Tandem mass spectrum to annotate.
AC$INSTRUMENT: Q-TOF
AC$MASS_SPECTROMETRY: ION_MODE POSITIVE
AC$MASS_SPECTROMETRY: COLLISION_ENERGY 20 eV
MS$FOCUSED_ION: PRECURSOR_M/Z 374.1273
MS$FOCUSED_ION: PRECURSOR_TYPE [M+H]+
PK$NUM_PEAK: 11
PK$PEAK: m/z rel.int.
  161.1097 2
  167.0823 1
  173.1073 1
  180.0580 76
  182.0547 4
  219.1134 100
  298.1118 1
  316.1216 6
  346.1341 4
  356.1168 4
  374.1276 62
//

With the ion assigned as [M+H]+, the free molecule has mass 374.1273 - 1.0073 = 373.1200.
Accurate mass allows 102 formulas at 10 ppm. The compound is C19H20ClN3O3 (+1.9 ppm, 11 rings plus double bonds).
Fragment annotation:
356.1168 C19H19ClN3O2+, loss of water (H2O)
346.1341 C18H21ClN3O2+, loss of carbon monoxide (CO)
316.1216 C17H19ClN3O+, loss of C2H2O2
219.1134 C12H15N2O2+, loss of C7H6ClNO
180.0580 C10H11ClN+, loss of C9H10N2O3
Suggested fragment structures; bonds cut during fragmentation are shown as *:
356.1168 *CC(=O)Nc1cccc(NC2CCCN(c3ccccc3Cl)C2=O)c1
346.1341 *C(CCCN(*)c1ccccc1Cl)Nc1cccc(NC(=O)CO)c1
316.1216 *Nc1cccc(NC2CCCN(c3ccccc3Cl)C2=O)c1
219.1134 *CCCC(*)Nc1cccc(NC(=O)CO)c1
Candidate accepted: O=C(CO)Nc1cccc(NC2CCCN(c3ccccc3Cl)C2=O)c1, C19H20ClN3O3.
Stereochemistry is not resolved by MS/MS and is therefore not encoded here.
